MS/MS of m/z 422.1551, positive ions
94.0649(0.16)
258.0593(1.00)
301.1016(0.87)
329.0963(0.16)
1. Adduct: [M+H]+
2. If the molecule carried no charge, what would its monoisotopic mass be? 421.1472
3. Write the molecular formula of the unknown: C20H24FN3O4S
4. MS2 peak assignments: 329.0963 C14H18FN2O4S+; 301.1016 C13H18FN2O3S+; 258.0593 C11H13FNO3S+; 94.0649 C6H8N+
5. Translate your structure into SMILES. CCN(CC)S(=O)(=O)c1cc(C(=O)NC(C)C(=O)Nc2ccccc2)ccc1F
6. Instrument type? Orbitrap ID-X
7. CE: NCE 20
